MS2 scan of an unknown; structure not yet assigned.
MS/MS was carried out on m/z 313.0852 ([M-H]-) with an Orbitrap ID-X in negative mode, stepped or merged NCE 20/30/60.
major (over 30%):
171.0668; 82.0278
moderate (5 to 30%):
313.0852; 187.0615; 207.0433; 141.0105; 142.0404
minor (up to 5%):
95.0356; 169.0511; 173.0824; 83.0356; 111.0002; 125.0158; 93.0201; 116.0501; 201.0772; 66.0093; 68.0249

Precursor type [M-H]-; M(neutral) = 313.0852 + 1.0073 = 314.0925 Da.
Q: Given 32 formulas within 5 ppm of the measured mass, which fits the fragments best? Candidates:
C9H12ClFN10 +1.8 ppm, 96%
C15H15N4O2P -2.5 ppm, 100%
C16H15ClN4O -3.1 ppm, 100%
C11H12F2N6O3 -4.5 ppm, 94%
C9H14N8O3S +4.8 ppm, 92%
Candidates C16H15ClN4O and C15H15N4O2P explain the spectrum equally; C16H15ClN4O is correct (-3.1 ppm, RDBE 11).
Here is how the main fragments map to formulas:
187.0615 C9H7N4O-, loss of C7H7Cl
171.0668 C9H7N4-, loss of C7H7ClO
169.0511 C9H5N4-, loss of C7H9ClO
141.0105 C7H6ClO-, loss of C9H8N4
95.0356 C3H3N4-, loss of C13H11ClO
82.0278 C2H2N4-, loss of C14H12ClO
Proposed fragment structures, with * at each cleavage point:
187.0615 *Oc1ccccc1CNc1ncn[nH]1
171.0668 *c1ccccc1CNc1ncn[nH]1
141.0105 *OCc1cccc(Cl)c1
95.0356 *CNc1ncn[nH]1
Confirmed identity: N-{2-[(3-chlorobenzyl)oxy]benzyl}-1H-1,2,4-triazol-3-amine, C16H15ClN4O, Clc1cccc(COc2ccccc2CNc2ncn[nH]2)c1
